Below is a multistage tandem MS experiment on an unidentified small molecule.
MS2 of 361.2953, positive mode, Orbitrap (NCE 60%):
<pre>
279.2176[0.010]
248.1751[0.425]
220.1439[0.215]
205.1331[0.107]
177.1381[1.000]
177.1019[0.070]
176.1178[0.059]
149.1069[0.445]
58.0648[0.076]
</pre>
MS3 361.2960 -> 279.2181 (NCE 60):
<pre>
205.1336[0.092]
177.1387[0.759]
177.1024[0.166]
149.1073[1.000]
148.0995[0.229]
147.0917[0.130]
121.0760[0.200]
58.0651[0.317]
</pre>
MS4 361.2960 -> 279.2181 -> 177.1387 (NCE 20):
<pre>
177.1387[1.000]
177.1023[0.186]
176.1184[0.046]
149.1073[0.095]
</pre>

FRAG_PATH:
C21H37N4O+ -(C6H10)-> C15H27N4O+ -(C4H10N2O)-> C11H17N2+
Adduct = [M+H]+
Formula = C21H36N4O
Smiles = CCN(CC)c1cc(CCC(=O)NCCN(C)C2CCCCC2)ccn1
Name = N-{2-[cyclohexyl(methyl)amino]ethyl}-3-[2-(diethylamino)pyridin-4-yl]propanamide
